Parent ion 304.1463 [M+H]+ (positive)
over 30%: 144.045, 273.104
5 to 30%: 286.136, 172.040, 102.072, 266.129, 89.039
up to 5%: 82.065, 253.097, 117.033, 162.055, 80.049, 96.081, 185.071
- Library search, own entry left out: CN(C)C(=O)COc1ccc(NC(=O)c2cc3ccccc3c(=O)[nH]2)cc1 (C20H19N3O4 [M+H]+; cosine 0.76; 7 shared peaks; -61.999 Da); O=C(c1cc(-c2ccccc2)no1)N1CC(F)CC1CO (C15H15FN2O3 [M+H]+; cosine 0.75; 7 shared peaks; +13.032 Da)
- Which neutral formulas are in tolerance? C16H18FN3O2 (+2.4 ppm), C19H17N3O (+6.1 ppm), C9H15F2N9O (+7.5 ppm); 27 CHNOPSFCl formulas within 10 ppm
- What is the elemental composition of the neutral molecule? C16H18FN3O2
- Equivalents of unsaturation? 9
- Groups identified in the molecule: amide, secondary amine, benzene ring, pyridine, pyrrolidine
- Proposed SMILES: CNCC1CC(F)CN1C(=O)c1cc2ccccc2c(=O)[nH]1
- Instrument: Bruker timsTOF Pro 2
- CE: 40 eV
- Collision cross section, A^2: 172.0
